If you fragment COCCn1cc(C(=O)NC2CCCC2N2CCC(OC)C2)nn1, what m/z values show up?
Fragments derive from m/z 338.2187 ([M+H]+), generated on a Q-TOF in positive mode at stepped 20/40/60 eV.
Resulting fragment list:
| m/z | rel. int. | ion |
|---|---|---|
| 84.0814 | 6 | C5H10N+ |
| 151.0879 | 7 | C8H11N2O+ |
| 154.0620 | 4 | C6H8N3O2+ |
| 168.1395 | 7 | C10H18NO+ |
| 237.1356 | 56 | C11H17N4O2+ |
| 338.2189 | 100 | C16H28N5O3+ |
